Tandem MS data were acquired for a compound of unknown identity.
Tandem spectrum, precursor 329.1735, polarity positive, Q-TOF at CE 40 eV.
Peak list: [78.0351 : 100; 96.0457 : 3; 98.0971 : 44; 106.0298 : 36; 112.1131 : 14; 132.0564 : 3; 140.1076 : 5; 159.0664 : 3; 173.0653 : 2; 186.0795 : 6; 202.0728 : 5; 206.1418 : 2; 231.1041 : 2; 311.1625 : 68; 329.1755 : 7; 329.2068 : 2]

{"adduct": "[M+H]+", "fragments": "311.1625 C16H19N6O+, 98.0971 C6H12N+, 78.0351 C5H4N+", "formula": "C16H20N6O2", "groups": "amide, pyridine", "smiles": "O=C(Nc1ncn(CC(=O)N2CCCCCC2)n1)c1ccccn1", "name": "N-{1-[2-(azepan-1-yl)-2-oxoethyl]-1H-1,2,4-triazol-3-yl}pyridine-2-carboxamide"}
